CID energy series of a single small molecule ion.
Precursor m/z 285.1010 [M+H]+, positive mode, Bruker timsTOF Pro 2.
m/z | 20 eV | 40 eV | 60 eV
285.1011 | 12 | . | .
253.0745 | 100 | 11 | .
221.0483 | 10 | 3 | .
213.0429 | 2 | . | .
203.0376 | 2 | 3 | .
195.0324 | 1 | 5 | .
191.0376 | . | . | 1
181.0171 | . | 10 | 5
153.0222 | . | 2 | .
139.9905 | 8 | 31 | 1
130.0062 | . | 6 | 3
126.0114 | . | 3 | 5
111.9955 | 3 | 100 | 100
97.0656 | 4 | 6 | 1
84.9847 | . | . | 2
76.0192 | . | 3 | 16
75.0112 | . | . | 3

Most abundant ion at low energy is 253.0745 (C12H14ClN2O2+); at high energy it is 111.9955 (C5H3ClN+).
Determine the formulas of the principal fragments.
253.0745 C12H14ClN2O2+; 221.0483 C11H10ClN2O+; 139.9905 C6H3ClNO+; 111.9955 C5H3ClN+; 76.0192 C5H2N+
What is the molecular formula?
C13H17ClN2O3
Molecular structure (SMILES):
COCC1CC(OC)CN1C(=O)c1ccc(Cl)cn1
